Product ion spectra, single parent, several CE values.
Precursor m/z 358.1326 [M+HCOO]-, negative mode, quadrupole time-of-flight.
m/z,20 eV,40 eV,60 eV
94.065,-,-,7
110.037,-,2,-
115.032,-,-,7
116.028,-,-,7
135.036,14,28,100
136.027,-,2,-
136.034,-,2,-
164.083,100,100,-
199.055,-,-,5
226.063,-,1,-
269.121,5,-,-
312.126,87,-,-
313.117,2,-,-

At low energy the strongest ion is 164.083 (C8H10N3O-), but at high energy 135.036 (C7H4FN2-) outgrows it.
{"fragments": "312.126 C16H15FN5O-, 164.083 C8H10N3O-, 135.036 C7H4FN2-", "formula": "C16H16FN5O", "smiles": "Cn1cc(C2CN(c3cccc(F)c3C#N)CC2C(N)=O)cn1"}
